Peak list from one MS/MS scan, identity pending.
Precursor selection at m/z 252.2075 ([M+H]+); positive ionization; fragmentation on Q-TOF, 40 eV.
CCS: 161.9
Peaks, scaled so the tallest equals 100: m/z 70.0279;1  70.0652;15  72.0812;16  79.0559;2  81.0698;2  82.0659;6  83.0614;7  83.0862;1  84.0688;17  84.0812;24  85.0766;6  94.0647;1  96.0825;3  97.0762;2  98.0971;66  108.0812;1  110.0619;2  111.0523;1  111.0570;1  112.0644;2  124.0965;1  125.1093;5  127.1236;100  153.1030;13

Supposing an [M+H]+ ion, M works out to 252.2075 - 1.0073 = 251.2002 Da.
At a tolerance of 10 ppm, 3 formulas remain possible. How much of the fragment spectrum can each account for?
C14H25N3O +1.8 ppm, 98%
C11H26FN3O2 -2.7 ppm, 7%
C7H22FN9 +8.0 ppm, 87%
m/z 112.0644 fits C5H8N2O+ from C14H25N3O but has no sub-formula in C7H22FN9.
Taking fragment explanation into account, C14H25N3O ranks highest (+1.8 ppm; RDBE 4).
Can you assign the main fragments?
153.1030 C8H13N2O+, loss of C6H13N
127.1236 C7H15N2+, loss of C7H11NO
98.0971 C6H12N+, loss of C8H14N2O
84.0812 C5H10N+, loss of C9H16N2O
84.0688 C4H8N2+, loss of C10H18NO
83.0614 C4H7N2+, loss of C10H19NO
82.0659 C5H8N+, loss of C9H18N2O
72.0812 C4H10N+, loss of C10H16N2O
70.0652 C4H8N+, loss of C10H18N2O
Fragment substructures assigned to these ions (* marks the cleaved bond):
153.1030 *C(=O)N1CCN(C2CC2)CC1
127.1236 *N1CCN(C2CC2)CC1
98.0971 *NCC1(CC)CC1
84.0688 *N1CCN(*)CC1
The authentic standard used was 4-cyclopropyl-N-[(1-ethylcyclopropyl)methyl]piperazine-1-carboxamide, C14H25N3O, SMILES CCC1(CNC(=O)N2CCN(C3CC3)CC2)CC1.
